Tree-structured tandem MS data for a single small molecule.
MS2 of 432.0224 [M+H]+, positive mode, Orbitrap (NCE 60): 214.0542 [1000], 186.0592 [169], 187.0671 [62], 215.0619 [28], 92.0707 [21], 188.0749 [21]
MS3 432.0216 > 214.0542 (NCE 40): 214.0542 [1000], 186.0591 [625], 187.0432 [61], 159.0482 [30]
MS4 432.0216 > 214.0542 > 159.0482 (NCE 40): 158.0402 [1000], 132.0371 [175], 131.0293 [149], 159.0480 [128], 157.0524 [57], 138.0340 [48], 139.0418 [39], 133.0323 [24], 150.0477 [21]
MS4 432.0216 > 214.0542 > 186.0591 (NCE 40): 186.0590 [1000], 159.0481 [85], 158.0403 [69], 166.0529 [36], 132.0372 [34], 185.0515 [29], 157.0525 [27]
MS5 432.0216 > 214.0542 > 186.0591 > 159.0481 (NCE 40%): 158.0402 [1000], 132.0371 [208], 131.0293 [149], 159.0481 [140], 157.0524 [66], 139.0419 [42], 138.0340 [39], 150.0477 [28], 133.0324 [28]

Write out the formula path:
C15H16FIN3O3+ -(C3H9INO2)-> C12H7FN2O+ -(C2HNO)-> C10H6FN+
C15H16FIN3O3+ -(C3H9INO2)-> C12H7FN2O+ -(CO)-> C11H7FN2+ -(CHN)-> C10H6FN+
Q: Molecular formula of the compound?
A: C15H15FIN3O3
Q: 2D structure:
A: O=C(NCC(O)CO)c1ccncc1Nc1ccc(I)cc1F
Q: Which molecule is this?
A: Pimasertib
